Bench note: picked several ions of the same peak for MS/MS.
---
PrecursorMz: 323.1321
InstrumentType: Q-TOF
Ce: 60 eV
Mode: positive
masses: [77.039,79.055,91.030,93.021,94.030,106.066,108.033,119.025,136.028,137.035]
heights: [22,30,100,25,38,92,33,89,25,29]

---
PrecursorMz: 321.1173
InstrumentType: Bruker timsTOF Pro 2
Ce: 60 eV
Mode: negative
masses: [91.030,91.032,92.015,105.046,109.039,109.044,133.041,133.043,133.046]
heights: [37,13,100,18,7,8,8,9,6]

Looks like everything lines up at 322.1248 from 323.1321 as [M+H]+, 322.1246 from 321.1173 as [M-H]- neutral.
Formula	C15H16F2N4O2
Fragments	from the [M-H]- precursor, 133.041 C7H5N2O-; 109.039 C5H5N2O-; 105.046 C6H5N2-; 92.015 C5H2NO-; 91.030 C5H3N2-
Smiles	Cc1cccc(CNC(=O)Nc2cccc(OCC(F)F)n2)n1
